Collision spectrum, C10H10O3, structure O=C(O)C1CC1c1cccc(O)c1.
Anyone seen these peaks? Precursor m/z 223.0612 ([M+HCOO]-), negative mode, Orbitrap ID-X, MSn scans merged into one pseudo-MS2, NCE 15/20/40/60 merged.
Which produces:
133.0656	100 = C9H9O-
177.0554	38 = C10H9O3-
92.0266	16 = C6H4O-
131.0500	6 = C9H7O-
65.0394	4 = C5H5-
106.0422	4 = C7H6O-
44.9977	2 = CHO2-
